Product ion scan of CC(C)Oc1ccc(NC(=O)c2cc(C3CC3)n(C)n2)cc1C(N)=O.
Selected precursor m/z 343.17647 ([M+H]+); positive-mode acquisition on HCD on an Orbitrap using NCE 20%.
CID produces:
M/Z, rel_int
167.08142, 100
284.10303, 30
301.12961, 24
149.07111, 10
326.14972, 9
284.13943, 9
136.03928, 6
160.07559, 3
308.13937, 2
